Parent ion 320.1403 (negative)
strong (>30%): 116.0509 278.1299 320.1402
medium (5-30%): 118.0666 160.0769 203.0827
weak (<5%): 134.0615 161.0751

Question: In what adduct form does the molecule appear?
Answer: [M-H]-
Question: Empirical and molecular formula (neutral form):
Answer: C19H19N3O2
Question: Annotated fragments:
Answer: 278.1299 C17H16N3O-; 203.0827 C11H11N2O2-; 160.0769 C10H10NO-; 134.0615 C8H8NO-; 118.0666 C8H8N-; 116.0509 C8H6N-
Question: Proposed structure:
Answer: CC(=O)Nc1cccc(C(C)NC(=O)c2cc3ccccc3[nH]2)c1
Question: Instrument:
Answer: Bruker timsTOF Pro 2
Question: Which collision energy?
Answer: 20/40/60 eV combined
Question: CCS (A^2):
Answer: 180.8
